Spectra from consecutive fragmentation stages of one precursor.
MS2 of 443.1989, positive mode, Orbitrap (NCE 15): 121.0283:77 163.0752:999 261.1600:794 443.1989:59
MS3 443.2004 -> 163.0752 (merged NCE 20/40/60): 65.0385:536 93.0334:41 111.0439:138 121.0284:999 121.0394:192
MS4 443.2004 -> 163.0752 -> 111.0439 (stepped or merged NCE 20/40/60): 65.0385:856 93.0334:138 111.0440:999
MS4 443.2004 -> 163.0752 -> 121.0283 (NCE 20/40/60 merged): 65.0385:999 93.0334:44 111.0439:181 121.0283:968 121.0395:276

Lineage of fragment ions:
C22H25F2N6O2+ -(C12H14F2N6)-> C10H11O2+ -(C4H4)-> C6H7O2+
C22H25F2N6O2+ -(C12H14F2N6)-> C10H11O2+ -(C3H6)-> C7H5O2+
{"adduct": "[M+H]+", "formula": "C22H24F2N6O2", "smiles": "CC(C)Oc1ccc(C(=O)N2CCN(Cc3nnnn3-c3ccc(F)c(F)c3)CC2)cc1"}
